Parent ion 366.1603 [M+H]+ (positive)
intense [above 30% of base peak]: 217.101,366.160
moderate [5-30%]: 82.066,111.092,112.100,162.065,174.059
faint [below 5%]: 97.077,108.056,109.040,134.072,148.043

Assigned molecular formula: C16H23N5O3S. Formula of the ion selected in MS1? C16H24N5O3S+. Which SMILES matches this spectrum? Cn1cc(-c2cc(CN3CCCN(S(=O)(=O)C4CC4)CC3)on2)cn1. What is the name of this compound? 1-(cyclopropanesulfonyl)-4-{[3-(1-methyl-1H-pyrazol-4-yl)-1,2-oxazol-5-yl]methyl}-1,4-diazepane. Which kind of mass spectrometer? Bruker timsTOF Pro 2. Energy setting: stepped 20/40/60 eV. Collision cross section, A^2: 189.3.
